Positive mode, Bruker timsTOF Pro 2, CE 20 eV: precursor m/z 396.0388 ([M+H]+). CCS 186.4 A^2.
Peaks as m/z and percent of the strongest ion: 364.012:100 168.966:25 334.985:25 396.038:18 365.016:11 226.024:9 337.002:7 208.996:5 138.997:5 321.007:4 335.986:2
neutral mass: 395.0303
precursor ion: C16H19BrN3O2S+
fragments: 364.012 C15H15BrN3OS+, 334.985 C14H12BrN2OS+, 226.024 C10H13BrN+, 208.996 C10H10Br+, 168.966 C7H6Br+
neutral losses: CH4O (methanol) to 364.012
formula: C16H18BrN3O2S
rdbe: 9
groups: methoxy; urea; benzene ring; thiazole; aryl bromide
smiles: Brc1ccccc1CC1CN(C(=O)Nc2nc(COC)cs2)C1
name: 3-[(2-bromophenyl)methyl]-N-[4-(methoxymethyl)-1,3-thiazol-2-yl]azetidine-1-carboxamide
